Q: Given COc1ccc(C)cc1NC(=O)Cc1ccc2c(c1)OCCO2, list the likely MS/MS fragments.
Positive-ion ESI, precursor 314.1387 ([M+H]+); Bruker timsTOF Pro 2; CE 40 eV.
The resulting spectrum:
dominant, 30-100%: m/z 123.068 [C7H9NO+]	138.092 [C8H12NO+]	149.060 [C9H9O2+]
intermediate, 5-30%: m/z 121.065 [C8H9O+]	123.045 [C7H7O2+]
minor, 0-5%: m/z 77.039 [C6H5+]	91.054 [C7H7+]	93.070 [C7H9+]	105.034 [C7H5O+]	106.065 [C7H8N+]	122.062 [C7H8NO+]
